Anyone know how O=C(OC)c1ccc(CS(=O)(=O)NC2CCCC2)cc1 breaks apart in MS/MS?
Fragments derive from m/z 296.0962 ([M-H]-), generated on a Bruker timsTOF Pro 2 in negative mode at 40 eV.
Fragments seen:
63.963 100
90.048 27
134.037 95
147.036 30
149.062 16
